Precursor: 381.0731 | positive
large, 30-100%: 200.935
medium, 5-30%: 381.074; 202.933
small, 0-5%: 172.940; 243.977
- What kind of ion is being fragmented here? [M+H]+
- Molecular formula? C16H18BrFN4O
- Anyone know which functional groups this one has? amide; benzene ring; aryl fluoride; aryl bromide
- Translate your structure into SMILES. CC(C)Cc1nnc2n1CCN(C(=O)c1ccc(Br)cc1F)C2
- Record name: 7-(4-bromo-2-fluorobenzoyl)-3-(2-methylpropyl)-5H,6H,7H,8H-[1,2,4]triazolo[4,3-a]pyrazine
- Instrument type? Bruker timsTOF Pro 2
- Collision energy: 40 eV
- Collision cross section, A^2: 184.1
